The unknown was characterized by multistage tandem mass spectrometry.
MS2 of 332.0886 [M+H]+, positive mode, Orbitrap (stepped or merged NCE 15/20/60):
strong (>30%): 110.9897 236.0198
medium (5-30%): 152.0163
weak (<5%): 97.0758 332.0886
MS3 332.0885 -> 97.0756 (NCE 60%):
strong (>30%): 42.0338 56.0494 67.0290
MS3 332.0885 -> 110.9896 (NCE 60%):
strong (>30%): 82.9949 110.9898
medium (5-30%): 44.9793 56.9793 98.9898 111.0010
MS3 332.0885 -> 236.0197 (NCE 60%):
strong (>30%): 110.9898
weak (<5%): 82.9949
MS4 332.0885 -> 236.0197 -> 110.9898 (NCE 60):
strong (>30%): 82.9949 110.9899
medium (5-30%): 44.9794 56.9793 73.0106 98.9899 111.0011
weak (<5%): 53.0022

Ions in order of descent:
C16H18N3OS2+ -(C11H9NOS2)-> C5H9N2+
C16H18N3OS2+ -(C11H15N3S)-> C5H3OS+
C16H18N3OS2+ -(C5H8N2)-> C11H10NOS2+ -(C6H7NS)-> C5H3OS+
FORMULA: C16H17N3OS2
SMILES: Cc1cc(C)n(C(CNC(=O)c2cccs2)c2cccs2)n1
